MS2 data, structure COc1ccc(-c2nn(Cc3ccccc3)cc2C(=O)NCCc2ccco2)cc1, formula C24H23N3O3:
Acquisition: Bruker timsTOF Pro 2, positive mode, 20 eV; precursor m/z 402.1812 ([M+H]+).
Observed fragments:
402.182 : 86 / 308.140 : 63 / 291.113 : 100 / 265.134 : 45 / 218.093 : 12 / 202.123 : 3 / 201.066 : 30 / 185.097 : 15 / 95.050 : 9 / 91.055 : 21
CCS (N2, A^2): 200.8
